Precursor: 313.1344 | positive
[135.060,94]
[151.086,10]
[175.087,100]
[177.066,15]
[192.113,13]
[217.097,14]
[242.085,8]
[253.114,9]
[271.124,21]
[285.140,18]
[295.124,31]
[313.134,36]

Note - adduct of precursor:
[M+H]+
State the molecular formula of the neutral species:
C18H17FN2O2
Write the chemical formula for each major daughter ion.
295.124 C18H16FN2O+; 285.140 C17H18FN2O+; 271.124 C16H16FN2O+; 175.087 C10H11N2O+; 135.060 C9H8F+
Total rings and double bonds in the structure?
11
Structure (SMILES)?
CC(=O)Nc1cccc(NC(=O)C2(c3ccc(F)cc3)CC2)c1
MS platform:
Orbitrap ID-X
Which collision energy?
NCE 30
